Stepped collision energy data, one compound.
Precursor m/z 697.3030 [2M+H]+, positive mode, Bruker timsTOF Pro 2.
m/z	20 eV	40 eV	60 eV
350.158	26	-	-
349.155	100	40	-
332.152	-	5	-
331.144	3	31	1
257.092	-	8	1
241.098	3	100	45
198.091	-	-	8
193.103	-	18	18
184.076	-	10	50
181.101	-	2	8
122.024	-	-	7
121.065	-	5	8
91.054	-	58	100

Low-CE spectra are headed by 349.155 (C21H21N2O3+); high-CE spectra are headed by 91.054 (C7H7+).
1. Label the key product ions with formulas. 349.155 C21H21N2O3+, 331.144 C21H19N2O2+, 241.098 C14H13N2O2+, 193.103 C15H13+, 91.054 C7H7+
2. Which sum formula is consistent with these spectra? C21H20N2O3
3. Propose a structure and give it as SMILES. C(OCc1cccc(CNC(=O)c2cc[nH]c(=O)c2)c1)c1ccccc1
